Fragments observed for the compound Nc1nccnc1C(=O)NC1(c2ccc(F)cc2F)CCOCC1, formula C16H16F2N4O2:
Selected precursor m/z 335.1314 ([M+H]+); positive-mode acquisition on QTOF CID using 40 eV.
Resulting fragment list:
1) 94.041: 100
2) 112.051: 4
3) 122.036: 71
4) 127.036: 40
5) 139.036: 6
6) 139.062: 21
7) 141.052: 14
8) 153.052: 13
9) 164.044: 4
10) 167.068: 29
11) 179.068: 4
CCS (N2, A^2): 181.2
